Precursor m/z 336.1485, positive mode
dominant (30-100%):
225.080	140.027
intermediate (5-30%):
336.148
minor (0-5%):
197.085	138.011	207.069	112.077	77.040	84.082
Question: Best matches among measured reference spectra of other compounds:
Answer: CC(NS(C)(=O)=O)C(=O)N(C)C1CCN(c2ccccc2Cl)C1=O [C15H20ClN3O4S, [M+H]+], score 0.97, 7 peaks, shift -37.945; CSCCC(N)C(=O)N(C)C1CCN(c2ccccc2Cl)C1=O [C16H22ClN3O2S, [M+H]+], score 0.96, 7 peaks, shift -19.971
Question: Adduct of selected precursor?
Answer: [M+H]+
Question: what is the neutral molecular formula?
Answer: C17H22ClN3O2
Question: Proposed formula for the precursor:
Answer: C17H23ClN3O2+
Question: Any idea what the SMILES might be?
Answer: CN(C(=O)C1CCCC1N)C1CCN(c2ccccc2Cl)C1=O
Question: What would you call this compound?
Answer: 2-amino-N-[1-(2-chlorophenyl)-2-oxopyrrolidin-3-yl]-N-methylcyclopentane-1-carboxamide
Question: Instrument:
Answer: Bruker timsTOF Pro 2
Question: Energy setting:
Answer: stepped 20/40/60 eV
Question: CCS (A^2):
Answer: 177.3
